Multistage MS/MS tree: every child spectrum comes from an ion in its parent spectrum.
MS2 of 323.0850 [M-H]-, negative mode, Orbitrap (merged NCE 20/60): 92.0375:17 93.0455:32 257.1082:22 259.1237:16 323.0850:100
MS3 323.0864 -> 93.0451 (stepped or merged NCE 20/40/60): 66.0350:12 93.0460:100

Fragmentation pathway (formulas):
C18H15N2O2S- -(C13H10O2S)-> C5H5N2-
1. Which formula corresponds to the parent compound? C18H16N2O2S
2. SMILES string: c1(C)ccc(-c2ccc(S(=O)(=O)Nc3cccnc3)cc2)cc1
